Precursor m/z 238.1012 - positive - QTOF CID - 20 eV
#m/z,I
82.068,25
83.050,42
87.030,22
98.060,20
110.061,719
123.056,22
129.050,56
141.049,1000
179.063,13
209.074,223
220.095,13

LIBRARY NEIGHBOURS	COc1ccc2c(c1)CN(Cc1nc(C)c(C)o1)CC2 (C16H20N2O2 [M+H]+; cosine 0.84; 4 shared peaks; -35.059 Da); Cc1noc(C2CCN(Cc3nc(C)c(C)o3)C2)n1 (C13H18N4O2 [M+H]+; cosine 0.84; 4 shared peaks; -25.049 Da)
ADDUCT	[M+H-CH3OH]+
CANDIDATE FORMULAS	C10H13F2N7 (+0.3 ppm), C12H19N3O2S (+1.3 ppm), C11H21ClFNO3 (+2.7 ppm), C12H16FN3O3 (+9.5 ppm); 19 CHNOPSFCl formulas within 10 ppm
FORMULA	C12H19N3O2S
PRECURSOR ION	C11H16N3OS+
SMILES	COC1(C(=O)Nc2nc(C)c(C)s2)CCNCC1
NAME	N-(4,5-dimethyl-1,3-thiazol-2-yl)-4-methoxypiperidine-4-carboxamide
